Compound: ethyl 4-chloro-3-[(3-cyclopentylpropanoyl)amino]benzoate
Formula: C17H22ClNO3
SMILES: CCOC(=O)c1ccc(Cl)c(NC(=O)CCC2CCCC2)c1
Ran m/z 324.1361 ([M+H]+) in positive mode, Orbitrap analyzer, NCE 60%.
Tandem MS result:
质荷比  相对强度  归属
79.054  1.00  C6H7+
242.118  0.97  C15H16NO2+
55.054  0.48  C4H7+
93.057  0.39  C6H7N+
128.026  0.32  C6H7ClN+
107.085  0.23  C8H11+
145.052  0.19  C9H7NO+
81.070  0.19  C6H9+
